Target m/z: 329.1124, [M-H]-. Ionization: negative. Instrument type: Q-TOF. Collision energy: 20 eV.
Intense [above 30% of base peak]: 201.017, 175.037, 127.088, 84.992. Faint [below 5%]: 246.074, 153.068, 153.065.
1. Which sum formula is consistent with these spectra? C15H17F3N2O3
2. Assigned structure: CN(CC(=O)NC1CC1)C(=O)Cc1ccc(OC(F)(F)F)cc1
3. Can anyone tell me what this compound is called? N-cyclopropyl-2-{N-methyl-2-[4-(trifluoromethoxy)phenyl]acetamido}acetamide
